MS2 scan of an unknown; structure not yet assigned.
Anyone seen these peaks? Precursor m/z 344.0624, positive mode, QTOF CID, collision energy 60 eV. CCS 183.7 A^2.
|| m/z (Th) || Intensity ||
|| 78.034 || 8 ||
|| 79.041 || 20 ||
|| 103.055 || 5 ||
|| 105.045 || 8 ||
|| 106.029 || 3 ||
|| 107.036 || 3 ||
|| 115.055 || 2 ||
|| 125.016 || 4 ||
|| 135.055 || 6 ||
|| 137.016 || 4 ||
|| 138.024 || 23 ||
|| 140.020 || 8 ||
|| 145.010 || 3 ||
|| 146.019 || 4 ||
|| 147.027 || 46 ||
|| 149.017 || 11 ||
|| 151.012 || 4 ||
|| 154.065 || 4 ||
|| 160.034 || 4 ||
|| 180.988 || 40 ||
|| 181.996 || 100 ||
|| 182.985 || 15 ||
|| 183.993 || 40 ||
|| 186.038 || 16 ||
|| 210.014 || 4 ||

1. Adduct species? [M+H]+
2. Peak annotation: 186.038 C11H8NS+; 105.045 C6H5N2+; 79.041 C5H5N+
3. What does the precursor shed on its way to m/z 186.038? C6H7ClN2O
4. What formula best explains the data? C17H14ClN3OS
5. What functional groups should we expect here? amide; benzene ring; pyridine; thiazole; aryl chloride
6. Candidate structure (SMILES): Cc1sc(CNC(=O)c2ccncc2)nc1-c1ccc(Cl)cc1
7. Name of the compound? N-{[4-(4-chlorophenyl)-5-methyl-1,3-thiazol-2-yl]methyl}pyridine-4-carboxamide
